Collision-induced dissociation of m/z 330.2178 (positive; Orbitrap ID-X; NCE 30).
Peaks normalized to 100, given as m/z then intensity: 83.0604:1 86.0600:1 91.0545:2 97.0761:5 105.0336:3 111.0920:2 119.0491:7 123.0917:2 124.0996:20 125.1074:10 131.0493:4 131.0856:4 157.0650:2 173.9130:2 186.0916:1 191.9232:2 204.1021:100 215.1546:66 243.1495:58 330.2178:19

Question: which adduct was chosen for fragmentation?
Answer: [M+H]+
Question: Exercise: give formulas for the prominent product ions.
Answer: 243.1495 C15H19N2O+; 215.1546 C14H19N2+; 204.1021 C12H14NO2+; 125.1074 C7H13N2+; 124.0996 C7H12N2+
Question: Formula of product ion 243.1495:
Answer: C15H19N2O+
Question: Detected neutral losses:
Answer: C4H9NO (morpholine) to 243.1495
Question: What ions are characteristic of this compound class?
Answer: 105.0336 = benzoyl
Question: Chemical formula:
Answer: C19H27N3O2
Question: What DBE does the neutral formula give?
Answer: 8
Question: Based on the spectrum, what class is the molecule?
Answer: Benzenoids > Benzene and substituted derivatives > Benzoic acids and derivatives
Question: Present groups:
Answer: amide, tertiary amine, benzene ring, piperazine, morpholine
Question: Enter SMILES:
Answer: O=C(c1ccc(CN2CCOCC2)cc1)N1CCN(C2CC2)CC1
Question: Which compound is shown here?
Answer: Bavisant
